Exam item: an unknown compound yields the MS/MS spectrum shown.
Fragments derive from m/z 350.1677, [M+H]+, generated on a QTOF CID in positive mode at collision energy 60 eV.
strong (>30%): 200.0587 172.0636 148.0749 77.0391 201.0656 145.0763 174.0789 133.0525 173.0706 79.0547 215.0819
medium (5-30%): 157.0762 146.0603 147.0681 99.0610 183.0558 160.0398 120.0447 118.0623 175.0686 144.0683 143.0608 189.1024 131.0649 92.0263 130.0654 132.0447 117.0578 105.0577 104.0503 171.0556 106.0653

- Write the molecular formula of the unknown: C18H21F2N3O2
- Which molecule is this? N-[(2,2-difluorocyclopentyl)methyl]-1-(2-methoxyphenyl)-5-methyl-1H-pyrazole-4-carboxamide
- Report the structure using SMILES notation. C1CC(CNC(=O)c2cnn(-c3ccccc3OC)c2C)C(F)(F)C1
